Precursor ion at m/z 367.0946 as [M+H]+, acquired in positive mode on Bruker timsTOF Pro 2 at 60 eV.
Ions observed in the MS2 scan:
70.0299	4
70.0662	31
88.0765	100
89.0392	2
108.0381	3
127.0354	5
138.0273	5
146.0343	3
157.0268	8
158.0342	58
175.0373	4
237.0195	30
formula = C14H17F3N2O4S
smiles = CS(=O)(=O)c1cc(CNC(=O)N2CCOCC2)cc(C(F)(F)F)c1
name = N-{[3-methanesulfonyl-5-(trifluoromethyl)phenyl]methyl}morpholine-4-carboxamide
